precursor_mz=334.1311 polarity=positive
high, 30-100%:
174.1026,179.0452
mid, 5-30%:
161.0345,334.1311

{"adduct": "[M+H]+", "candidate_formulas": "C12H17F2N5O4 (-3.1 ppm), C18H15N5O2 (+3.7 ppm), C10H20ClN9S (-3.8 ppm); 28 CHNOPSFCl formulas within 5 ppm", "formula": "C18H15N5O2", "fragments": "174.1026 C10H12N3+; 161.0345 C8H5N2O2+", "smiles": "Cc1ccn(-c2cccc(NC(=O)c3cc(-c4ccoc4)n[nH]3)c2)n1", "instrument": "Orbitrap ID-X", "collision_energy": "NCE 30"}
